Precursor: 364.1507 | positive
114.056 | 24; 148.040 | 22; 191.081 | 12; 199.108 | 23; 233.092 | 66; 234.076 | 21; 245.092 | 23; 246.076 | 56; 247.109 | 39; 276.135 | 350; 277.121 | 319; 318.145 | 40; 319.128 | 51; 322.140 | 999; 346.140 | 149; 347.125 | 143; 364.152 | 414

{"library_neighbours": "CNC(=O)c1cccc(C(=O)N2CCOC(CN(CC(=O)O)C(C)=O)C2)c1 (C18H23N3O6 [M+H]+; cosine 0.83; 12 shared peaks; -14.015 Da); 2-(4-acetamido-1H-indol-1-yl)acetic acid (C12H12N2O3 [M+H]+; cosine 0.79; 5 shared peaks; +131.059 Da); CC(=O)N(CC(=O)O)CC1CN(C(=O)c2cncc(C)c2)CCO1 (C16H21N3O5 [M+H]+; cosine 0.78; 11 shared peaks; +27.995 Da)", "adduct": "[M+H]+", "candidate_formulas": "C17H21N3O6 (+1.1 ppm), C12H28Cl2FN5S (+2.1 ppm), C17H30ClNOS2 (-6.4 ppm); 81 CHNOPSFCl formulas within 10 ppm", "formula": "C17H21N3O6", "fragments": "322.140 C15H20N3O5+; 277.121 C14H17N2O4+; 276.135 C14H18N3O3+", "neutral_losses": "C2H2O (ketene) to 322.140", "smiles": "CC(=O)N(CC(=O)O)CC1CN(C(=O)c2cccc(C(N)=O)c2)CCO1", "instrument": "Bruker timsTOF Pro 2", "collision_energy": "20 eV", "ccs": "180.6"}
